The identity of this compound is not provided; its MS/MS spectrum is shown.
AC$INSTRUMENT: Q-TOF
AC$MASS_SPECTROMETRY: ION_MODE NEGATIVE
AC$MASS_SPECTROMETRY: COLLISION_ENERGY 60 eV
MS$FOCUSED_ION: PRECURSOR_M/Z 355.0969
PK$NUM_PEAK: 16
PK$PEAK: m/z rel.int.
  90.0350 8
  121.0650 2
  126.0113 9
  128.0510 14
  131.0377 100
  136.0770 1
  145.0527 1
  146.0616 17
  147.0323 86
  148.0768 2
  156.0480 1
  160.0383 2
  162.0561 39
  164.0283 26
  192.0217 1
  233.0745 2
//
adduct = [M-H]-
formula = C18H17ClN4O2
smiles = CCc1ccc(O)c(NC(=O)c2nnn(-c3ccccc3Cl)c2C)c1
name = 1-(2-chlorophenyl)-N-(5-ethyl-2-hydroxyphenyl)-5-methyl-1H-1,2,3-triazole-4-carboxamide
